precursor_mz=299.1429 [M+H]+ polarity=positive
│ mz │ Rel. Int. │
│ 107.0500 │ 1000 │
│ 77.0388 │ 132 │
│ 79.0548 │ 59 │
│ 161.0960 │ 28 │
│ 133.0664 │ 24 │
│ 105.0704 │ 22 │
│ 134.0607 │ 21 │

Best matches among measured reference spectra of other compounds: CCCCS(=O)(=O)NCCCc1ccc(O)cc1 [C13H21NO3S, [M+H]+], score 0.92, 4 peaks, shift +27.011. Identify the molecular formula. C14H22N2O3S. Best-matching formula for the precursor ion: C14H23N2O3S+. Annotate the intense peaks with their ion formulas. 107.0500 C7H7O+; 79.0548 C6H7+; 77.0388 C6H5+. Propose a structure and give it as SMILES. N(C)(CC)S(=O)(=O)N(Cc1cccc(O)c1)CC1CC1. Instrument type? Bruker timsTOF Pro 2. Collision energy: 40 eV. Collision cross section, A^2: 161.6.
